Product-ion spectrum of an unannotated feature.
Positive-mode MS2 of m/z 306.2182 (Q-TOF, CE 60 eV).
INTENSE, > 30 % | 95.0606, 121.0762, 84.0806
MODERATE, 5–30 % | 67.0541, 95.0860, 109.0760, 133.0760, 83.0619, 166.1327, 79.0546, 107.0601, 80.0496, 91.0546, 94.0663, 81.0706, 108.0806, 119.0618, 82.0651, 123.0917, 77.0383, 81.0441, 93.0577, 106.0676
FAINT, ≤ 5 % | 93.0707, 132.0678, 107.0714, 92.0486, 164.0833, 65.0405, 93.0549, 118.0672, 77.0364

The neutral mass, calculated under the [M+H]+ assumption, is 306.2182 - 1.0073 = 305.2109 Da.
10 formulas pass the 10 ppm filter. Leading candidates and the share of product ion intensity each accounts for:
C10H27N9S -0.3 ppm, 68%
C17H27N3O2 +2.0 ppm, 90%
C10H24FN9O +7.0 ppm, 70%
C12H25F2N7 -9.9 ppm, 67%
C15H26F3N3 +10.0 ppm, 66%
With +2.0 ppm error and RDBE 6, C17H27N3O2 fits the fragments better than the alternatives.
Main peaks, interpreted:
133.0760 C8H9N2+, loss of C9H19NO2
121.0762 C7H9N2+, loss of C10H19NO2
109.0760 C6H9N2+, loss of C11H19NO2
95.0860 C7H11+, loss of C10H17N3O2
95.0606 C5H7N2+, loss of C12H21NO2
84.0806 C5H10N+, loss of C12H18N2O2; tetrahydropyridinium (piperidine type)
67.0541 C5H7+, loss of C12H21N3O2
Which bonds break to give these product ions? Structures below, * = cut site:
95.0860 *C(*)C1CCCCC1
95.0606 *C(*)c1ccnn1C
84.0806 *C1CCN(*)CC1
67.0541 *CCCCC*
Best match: Cn1nccc1C1CCN(C(=O)C(O)C2CCCCC2)CC1 [C17H27N3O2]
